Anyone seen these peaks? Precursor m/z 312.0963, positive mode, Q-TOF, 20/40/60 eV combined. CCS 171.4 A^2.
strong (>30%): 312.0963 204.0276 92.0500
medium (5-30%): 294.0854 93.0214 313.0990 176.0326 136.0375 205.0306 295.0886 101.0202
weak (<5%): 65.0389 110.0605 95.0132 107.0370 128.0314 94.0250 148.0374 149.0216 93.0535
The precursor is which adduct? [M+H]+
Which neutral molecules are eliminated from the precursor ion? H2O (water) to 294.0854
Q: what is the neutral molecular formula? C14H12F3N3O2
Substructures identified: amide; pyridine; trifluoromethyl
Translate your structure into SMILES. Cc1cccc(NC(=O)c2ccc(OCC(F)(F)F)nc2)n1
